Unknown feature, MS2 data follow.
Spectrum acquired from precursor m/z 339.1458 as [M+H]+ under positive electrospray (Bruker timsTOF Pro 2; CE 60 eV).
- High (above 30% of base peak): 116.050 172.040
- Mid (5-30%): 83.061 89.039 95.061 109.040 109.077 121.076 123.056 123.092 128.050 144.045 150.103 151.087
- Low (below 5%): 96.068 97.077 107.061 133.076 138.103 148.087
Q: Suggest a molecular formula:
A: C18H18N4O3
Q: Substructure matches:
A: amide; benzene ring; pyridine; imidazole
Q: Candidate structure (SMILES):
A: Cn1ccnc1C1OCCC1NC(=O)c1cc2ccccc2[nH]c1=O
Q: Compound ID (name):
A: N-[(2S,3S)-2-(1-methyl-1H-imidazol-2-yl)oxolan-3-yl]-2-oxo-1,2-dihydroquinoline-3-carboxamide
